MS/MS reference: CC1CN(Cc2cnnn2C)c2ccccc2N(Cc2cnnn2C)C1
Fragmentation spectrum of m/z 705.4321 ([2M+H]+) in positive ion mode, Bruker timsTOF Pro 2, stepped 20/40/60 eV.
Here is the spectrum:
mz,intensity,formula
353.222,999,C18H25N8+
255.146,491,C14H17N5+
242.168,296,
351.204,282,C18H23N8+
270.170,250,C15H20N5+
